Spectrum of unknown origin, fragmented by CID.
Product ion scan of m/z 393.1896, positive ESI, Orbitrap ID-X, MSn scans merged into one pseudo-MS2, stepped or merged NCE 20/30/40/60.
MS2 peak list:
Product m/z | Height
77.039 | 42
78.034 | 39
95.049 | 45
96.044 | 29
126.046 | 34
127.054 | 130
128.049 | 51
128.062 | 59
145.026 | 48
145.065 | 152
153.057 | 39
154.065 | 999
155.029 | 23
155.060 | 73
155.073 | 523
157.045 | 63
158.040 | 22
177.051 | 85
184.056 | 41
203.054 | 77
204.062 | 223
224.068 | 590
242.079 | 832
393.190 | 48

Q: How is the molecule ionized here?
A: [M+H]+
Q: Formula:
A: C20H23F3N4O
Q: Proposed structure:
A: O=C(c1ccc(C(F)(F)F)cc1N1CCCC1)N1CCC(c2cn[nH]c2)CC1
